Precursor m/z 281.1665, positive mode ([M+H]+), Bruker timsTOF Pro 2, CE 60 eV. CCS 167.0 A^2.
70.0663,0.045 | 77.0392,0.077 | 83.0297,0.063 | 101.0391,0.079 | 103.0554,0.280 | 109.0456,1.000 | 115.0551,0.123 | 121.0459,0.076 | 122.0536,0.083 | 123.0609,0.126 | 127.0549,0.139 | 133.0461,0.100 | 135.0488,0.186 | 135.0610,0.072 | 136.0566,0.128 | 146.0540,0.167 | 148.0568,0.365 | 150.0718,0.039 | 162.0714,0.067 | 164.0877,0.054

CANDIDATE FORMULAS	C15H21FN2O2 (+1.8 ppm), C13H26FO3P (-4.1 ppm), C14H26ClFO2 (-4.7 ppm), C18H20N2O (+5.9 ppm); 12 CHNOPSFCl formulas within 10 ppm
FORMULA	C15H21FN2O2
FRAGMENTS	148.0568 C9H7FN+; 135.0488 C8H6FN+; 109.0456 C7H6F+
GROUPS	amide, tertiary amine, benzene ring, morpholine, aryl fluoride
SMILES	CC(C(=O)N(C)C)N1CCOC(c2cccc(F)c2)C1
